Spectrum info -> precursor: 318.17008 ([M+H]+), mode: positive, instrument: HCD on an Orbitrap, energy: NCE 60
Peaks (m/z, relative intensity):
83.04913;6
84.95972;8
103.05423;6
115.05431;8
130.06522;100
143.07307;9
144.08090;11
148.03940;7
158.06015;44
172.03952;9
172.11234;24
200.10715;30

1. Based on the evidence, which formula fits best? C18H23NO4
2. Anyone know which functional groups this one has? lactam, ketone, alcohol, benzene ring
3. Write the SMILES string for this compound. CCCN1C(=O)C(O)(C2COC(C)(C)CC2=O)c2ccccc21
